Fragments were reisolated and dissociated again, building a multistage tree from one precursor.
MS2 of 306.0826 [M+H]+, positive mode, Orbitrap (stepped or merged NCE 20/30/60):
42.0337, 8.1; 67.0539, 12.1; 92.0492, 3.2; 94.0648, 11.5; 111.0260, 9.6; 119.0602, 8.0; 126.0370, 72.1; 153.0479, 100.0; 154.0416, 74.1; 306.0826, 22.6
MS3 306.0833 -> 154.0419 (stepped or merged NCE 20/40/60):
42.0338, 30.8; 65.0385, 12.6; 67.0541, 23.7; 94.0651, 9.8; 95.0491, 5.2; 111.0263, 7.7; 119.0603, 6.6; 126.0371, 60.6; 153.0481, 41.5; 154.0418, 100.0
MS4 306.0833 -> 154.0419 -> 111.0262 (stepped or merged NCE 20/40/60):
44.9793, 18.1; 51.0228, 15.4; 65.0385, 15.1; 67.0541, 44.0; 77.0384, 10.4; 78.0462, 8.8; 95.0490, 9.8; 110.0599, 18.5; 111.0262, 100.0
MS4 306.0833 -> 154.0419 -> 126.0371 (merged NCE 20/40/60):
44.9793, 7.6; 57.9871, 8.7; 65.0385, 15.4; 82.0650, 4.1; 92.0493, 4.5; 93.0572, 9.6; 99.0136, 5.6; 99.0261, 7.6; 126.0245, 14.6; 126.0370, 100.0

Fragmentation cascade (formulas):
C15H17ClN3S+ -(C7H8N2S)-> C8H9ClN+
{"formula": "C15H16ClN3S", "smiles": "N(Nc1nc2c(s1)CCCC2)=C(C)c1ccc(Cl)cc1"}
